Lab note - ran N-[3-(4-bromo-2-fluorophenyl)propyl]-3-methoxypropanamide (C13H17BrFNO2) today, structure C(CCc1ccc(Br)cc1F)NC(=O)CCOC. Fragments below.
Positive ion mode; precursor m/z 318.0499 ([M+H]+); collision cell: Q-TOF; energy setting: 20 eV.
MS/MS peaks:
(87.045,2.2) <C4H7O2+>, (186.956,6.7) <C7H5BrF+>, (214.987,4.0) <C9H9BrF+>, (232.014,100.0) <C9H12BrFN+>, (286.024,19.5) <C12H14BrFNO+>, (318.050,31.9) <C13H18BrFNO2+>
